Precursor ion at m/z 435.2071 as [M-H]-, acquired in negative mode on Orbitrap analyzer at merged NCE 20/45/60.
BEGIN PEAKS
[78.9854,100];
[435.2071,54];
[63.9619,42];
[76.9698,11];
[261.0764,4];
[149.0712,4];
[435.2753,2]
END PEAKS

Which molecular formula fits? C21H32N4O4S. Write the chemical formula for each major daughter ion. 78.9854 CH3O2S-; 76.9698 CHO2S-; 63.9619 O2S-. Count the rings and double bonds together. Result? 8. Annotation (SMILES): Cc1ccc(C(=O)N2CCN(CC(=O)N3CCCCCC3)CC2)cc1NS(C)(=O)=O.
